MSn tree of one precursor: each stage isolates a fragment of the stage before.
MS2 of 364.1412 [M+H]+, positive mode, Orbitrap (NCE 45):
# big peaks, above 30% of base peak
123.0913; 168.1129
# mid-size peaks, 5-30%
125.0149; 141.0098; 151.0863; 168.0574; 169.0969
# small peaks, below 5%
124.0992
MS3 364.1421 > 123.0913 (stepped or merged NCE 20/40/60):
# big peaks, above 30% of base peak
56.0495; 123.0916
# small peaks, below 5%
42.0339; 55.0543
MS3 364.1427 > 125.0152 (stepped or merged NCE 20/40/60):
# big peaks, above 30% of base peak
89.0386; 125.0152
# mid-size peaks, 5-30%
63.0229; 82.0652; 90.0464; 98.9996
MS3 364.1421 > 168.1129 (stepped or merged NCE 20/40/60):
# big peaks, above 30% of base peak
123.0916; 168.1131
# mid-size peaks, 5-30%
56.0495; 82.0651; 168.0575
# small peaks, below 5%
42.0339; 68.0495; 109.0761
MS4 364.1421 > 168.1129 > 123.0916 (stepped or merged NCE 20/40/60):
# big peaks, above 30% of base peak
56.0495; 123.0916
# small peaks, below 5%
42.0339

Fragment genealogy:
C18H23ClN3O3+ -(C11H12ClNO3)-> C7H11N2+
C18H23ClN3O3+ -(C11H17N3O3)-> C7H6Cl+
C18H23ClN3O3+ -(C10H9ClO2)-> C8H14N3O+ -(CH3NO)-> C7H11N2+
Formula: C18H22ClN3O3
Smiles: CCC(NC(=O)Cc1c(C)nn(C)c1C)(C(=O)O)c1ccc(Cl)cc1
